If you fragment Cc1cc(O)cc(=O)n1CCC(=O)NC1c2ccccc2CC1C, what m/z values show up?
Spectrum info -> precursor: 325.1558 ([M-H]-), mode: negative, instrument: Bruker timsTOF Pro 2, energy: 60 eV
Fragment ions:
80.0514 47
82.0300 46
124.0407 100
